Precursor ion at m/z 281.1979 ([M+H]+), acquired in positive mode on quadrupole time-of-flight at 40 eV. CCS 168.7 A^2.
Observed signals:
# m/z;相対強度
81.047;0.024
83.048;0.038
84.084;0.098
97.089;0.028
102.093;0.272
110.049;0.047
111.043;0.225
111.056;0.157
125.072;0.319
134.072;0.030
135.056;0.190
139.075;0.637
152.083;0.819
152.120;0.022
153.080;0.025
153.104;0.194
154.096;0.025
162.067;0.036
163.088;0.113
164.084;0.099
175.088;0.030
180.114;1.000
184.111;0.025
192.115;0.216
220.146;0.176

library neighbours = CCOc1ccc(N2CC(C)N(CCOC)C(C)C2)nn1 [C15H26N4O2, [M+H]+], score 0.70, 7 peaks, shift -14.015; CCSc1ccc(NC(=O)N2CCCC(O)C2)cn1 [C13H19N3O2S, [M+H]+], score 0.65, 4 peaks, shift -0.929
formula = C14H24N4O2
fragments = 192.115 C10H14N3O+, 180.114 C9H14N3O+, 152.083 C7H10N3O+, 125.072 C6H9N2O+, 102.093 C5H12NO+
groups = alcohol; tertiary amine; piperazine
smiles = CCn1ccnc(N2CC(C)N(CCO)C(C)C2)c1=O
name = 1-ethyl-3-[(3R,5S)-4-(2-hydroxyethyl)-3,5-dimethylpiperazin-1-yl]-1,2-dihydropyrazin-2-one
